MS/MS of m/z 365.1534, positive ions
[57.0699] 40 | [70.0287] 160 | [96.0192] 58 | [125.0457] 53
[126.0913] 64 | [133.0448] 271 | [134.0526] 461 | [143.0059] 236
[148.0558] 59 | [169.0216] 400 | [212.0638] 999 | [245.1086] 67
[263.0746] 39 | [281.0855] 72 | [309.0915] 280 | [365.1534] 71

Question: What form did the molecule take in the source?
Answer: [M+H]+
Question: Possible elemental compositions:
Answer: C18H22ClFN4O (-1.4 ppm), C16H26F2N2OS2 (+1.8 ppm), C15H25FN2O5S (-1.9 ppm), C20H26Cl2N2 (-3.2 ppm); 45 CHNOPSFCl formulas within 5 ppm
Question: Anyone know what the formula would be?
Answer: C18H22ClFN4O
Question: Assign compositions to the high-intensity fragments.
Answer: 309.0915 C14H15ClFN4O+; 212.0638 C11H12ClFN+; 169.0216 C9H7ClF+; 148.0558 C9H7FN+; 143.0059 C7H5ClF+; 134.0526 C9H7F+; 133.0448 C9H6F+; 70.0287 C3H4NO+
Question: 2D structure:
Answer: CC(C)(C)n1cc(C(=O)N2CCCC2Cc2c(F)cccc2Cl)nn1
Question: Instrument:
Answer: Orbitrap ID-X, MSn scans merged into one pseudo-MS2
Question: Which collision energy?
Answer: merged NCE 20/30/40/60
